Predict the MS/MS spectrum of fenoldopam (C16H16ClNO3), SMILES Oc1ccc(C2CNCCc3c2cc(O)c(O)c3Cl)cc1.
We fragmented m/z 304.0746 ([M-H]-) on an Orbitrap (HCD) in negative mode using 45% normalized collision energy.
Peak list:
44.9980: 25, 93.0346: 51 (C6H5O-), 161.0483: 49 (C9H7NO2-), 185.0610: 43 (C12H9O2-), 187.0515: 25, 198.0689: 25 (C10H13ClNO-), 211.0404: 31 (C13H7O3-), 211.0767: 68 (C14H11O2-), 213.0668: 100, 225.0561: 83 (C14H9O3-), 226.0640: 41, 231.0667: 44, 239.0717: 63 (C15H11O3-), 240.1037: 59 (C15H14NO2-), 268.0985: 42 (C16H14NO3-), 304.0753: 75 (C16H15ClNO3-)
